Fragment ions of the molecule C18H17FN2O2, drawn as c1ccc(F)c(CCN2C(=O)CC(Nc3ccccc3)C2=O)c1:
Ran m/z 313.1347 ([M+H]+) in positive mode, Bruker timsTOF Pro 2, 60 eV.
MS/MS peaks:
93.058 999
103.054 439
77.039 426
120.081 125
123.061 119
104.053 105
92.049 71
66.047 57
Collision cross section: 165.4
